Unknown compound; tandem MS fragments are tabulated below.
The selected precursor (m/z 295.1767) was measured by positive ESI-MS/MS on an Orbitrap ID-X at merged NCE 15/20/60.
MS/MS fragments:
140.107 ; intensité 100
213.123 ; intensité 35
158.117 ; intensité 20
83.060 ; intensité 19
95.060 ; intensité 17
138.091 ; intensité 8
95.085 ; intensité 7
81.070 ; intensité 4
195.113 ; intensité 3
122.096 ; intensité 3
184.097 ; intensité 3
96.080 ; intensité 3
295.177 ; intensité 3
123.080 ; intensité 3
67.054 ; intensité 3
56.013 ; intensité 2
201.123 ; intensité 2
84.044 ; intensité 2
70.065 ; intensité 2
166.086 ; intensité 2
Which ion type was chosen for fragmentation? [M+H]+
Formula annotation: C14H22N4O3
Substructures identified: carboxylic acid, urea, piperidine, pyrazole
Elucidated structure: Cc1[nH]ncc1CNC(=O)N1CCCCC1CCC(=O)O
